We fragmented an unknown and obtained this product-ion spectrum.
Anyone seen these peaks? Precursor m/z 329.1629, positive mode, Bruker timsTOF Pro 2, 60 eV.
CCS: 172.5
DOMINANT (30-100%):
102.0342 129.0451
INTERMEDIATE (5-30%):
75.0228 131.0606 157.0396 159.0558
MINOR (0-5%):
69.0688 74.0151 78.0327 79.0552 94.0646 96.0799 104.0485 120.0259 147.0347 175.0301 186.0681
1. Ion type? [M+H]+
2. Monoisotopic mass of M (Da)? 328.1535
3. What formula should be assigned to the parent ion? C17H21N4O3+
4. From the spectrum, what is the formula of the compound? C17H20N4O3
5. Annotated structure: CNC(=O)CC1(O)CCCN(C(=O)c2ccnc3ccncc23)C1
6. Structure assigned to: 2-[3-hydroxy-1-(1,6-naphthyridine-4-carbonyl)piperidin-3-yl]-N-methylacetamide
